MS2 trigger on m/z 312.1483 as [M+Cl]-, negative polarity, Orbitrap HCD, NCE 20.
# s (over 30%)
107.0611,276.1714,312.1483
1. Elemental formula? C15H23N3O2
2. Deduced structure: Cc1cc(NC(=O)NC2CC(C)(C)OC2(C)C)ccn1
3. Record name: 1-(2-methylpyridin-4-yl)-3-(2,2,5,5-tetramethyloxolan-3-yl)urea
